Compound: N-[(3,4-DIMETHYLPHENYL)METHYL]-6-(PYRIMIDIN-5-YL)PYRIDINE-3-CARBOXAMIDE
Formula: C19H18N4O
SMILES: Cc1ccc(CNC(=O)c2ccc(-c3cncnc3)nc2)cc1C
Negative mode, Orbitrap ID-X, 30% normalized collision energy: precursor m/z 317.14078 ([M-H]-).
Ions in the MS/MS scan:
Peak m/z:
130.06573 132.08107 156.05583 174.06630 317.13977
rel_int:
2.9 12.1 100.0 58.1 21.9
annotation:
[C9H8N-] [C9H10N-] [C9H6N3-] - [C19H17N4O-]
